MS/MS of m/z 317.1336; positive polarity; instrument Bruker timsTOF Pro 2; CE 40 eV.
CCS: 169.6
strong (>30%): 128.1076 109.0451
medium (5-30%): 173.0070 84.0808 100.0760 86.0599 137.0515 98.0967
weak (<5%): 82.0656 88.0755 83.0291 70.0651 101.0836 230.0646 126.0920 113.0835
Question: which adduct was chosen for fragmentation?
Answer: [M+H]+
Question: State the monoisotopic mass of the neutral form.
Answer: 316.1257
Question: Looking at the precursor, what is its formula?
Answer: C14H22FN2O3S+
Question: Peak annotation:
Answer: 173.0070 C7H6FO2S+, 128.1076 C7H14NO+, 109.0451 C7H6F+, 100.0760 C5H10NO+, 84.0808 C5H10N+
Question: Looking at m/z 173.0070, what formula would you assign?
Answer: C7H6FO2S+
Question: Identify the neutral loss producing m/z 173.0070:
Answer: C7H16N2O
Question: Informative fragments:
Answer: 109.0451 = fluorobenzyl, 100.0760 = methylene-morpholinium
Question: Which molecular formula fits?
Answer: C14H21FN2O3S
Question: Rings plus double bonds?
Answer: 5
Question: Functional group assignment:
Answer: tertiary amine; sulfonamide; benzene ring; morpholine; aryl fluoride
Question: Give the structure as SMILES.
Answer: Cc1ccc(S(=O)(=O)NC(C)CN2CCOCC2)cc1F
Question: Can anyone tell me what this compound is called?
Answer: 3-fluoro-4-methyl-N-[1-(morpholin-4-yl)propan-2-yl]benzene-1-sulfonamide
